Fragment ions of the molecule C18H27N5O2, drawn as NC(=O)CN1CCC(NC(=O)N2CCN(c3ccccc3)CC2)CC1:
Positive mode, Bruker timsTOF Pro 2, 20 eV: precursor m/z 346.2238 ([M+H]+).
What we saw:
184.1089   1000 = C8H14N3O2+, 163.1236   146 = C10H15N2+, 139.0869   78 = C7H11N2O+, 346.2243   27 = C18H28N5O2+
